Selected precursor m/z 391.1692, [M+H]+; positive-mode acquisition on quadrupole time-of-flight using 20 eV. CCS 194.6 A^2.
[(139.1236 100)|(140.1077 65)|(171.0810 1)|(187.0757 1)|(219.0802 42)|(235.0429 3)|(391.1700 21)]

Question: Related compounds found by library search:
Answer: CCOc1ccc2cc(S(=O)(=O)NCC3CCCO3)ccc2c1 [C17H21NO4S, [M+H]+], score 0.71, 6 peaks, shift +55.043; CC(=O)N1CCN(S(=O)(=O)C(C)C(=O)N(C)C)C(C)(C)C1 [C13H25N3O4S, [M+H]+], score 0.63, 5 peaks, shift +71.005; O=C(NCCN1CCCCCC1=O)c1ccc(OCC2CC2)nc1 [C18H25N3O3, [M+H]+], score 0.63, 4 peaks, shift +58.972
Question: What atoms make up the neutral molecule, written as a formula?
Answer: C20H26N2O4S
Question: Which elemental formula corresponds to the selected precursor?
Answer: C20H27N2O4S+
Question: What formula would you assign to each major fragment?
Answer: 235.0429 C12H11O3S+; 140.1077 C8H14NO+; 139.1236 C8H15N2+
Question: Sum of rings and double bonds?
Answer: 9
Question: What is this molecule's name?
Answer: 4-ethoxy-N-[2-(2-oxopiperidin-1-yl)propyl]naphthalene-1-sulfonamide
Question: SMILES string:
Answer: CCOc1ccc(S(=O)(=O)NCC(C)N2CCCCC2=O)c2ccccc12
